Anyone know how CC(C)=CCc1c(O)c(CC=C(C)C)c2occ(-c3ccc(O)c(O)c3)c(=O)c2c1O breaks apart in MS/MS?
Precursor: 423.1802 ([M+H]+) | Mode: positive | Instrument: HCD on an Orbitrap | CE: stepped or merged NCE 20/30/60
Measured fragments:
peak_mz = np.array([109.0286, 135.0443, 177.0187, 195.0291, 227.0707, 311.0554, 367.1177, 423.1814])
I = np.array([4, 3, 8, 15, 3, 100, 37, 5])
ann = ["C6H5O2+", "", "", "", "C14H11O3+", "C17H11O6+", "C21H19O6+", "C25H27O6+"]
